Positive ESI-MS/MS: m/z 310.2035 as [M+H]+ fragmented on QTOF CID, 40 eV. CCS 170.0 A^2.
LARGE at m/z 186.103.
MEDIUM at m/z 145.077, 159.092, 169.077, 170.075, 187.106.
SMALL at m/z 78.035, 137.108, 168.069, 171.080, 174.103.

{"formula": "C18H23N5", "smiles": "Cc1nn(-c2ccccn2)c(C)c1CN1CCCC(CC#N)C1"}
